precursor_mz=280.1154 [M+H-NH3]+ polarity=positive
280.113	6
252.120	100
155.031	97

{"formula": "C15H18F2N2O2", "fragments": "252.120 C14H16F2NO+; 155.031 C8H5F2O+", "smiles": "Cc1cc(C(=O)N(C)C2(C(N)=O)CCCC2)c(F)cc1F", "instrument": "Bruker timsTOF Pro 2", "collision_energy": "20 eV", "ccs": "158.3"}
